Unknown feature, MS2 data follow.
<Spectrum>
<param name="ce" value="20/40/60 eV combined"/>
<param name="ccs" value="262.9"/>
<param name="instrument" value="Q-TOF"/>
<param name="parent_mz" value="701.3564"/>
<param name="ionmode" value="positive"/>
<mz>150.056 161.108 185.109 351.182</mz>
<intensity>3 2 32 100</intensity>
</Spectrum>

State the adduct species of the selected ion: [2M+H]+. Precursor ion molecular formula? C40H45N8O4+. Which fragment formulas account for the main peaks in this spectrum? 351.182 C20H23N4O2+, 185.109 C12H13N2+. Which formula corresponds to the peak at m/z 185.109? C12H13N2+. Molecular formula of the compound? C20H22N4O2. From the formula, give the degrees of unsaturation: 12. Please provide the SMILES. CCc1cc(C(=O)N2CCCC2c2nc3ccccc3n2C)cc(=O)[nH]1.
